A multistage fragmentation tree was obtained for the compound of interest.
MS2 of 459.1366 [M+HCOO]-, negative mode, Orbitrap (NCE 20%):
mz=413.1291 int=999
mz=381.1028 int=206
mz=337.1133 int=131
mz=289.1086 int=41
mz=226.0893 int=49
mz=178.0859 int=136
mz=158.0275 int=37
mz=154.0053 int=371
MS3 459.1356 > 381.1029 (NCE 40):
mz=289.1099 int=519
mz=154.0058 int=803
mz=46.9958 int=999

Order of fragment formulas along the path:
C20H28ClN2O6S- -(C2H6O3)-> C18H22ClN2O3S-
- Which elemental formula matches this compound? C19H27ClN2O4S
- Propose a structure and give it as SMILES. COC(=O)C(CCSC)NC(=O)C(CC(C)C)NC(=O)c1ccc(Cl)cc1
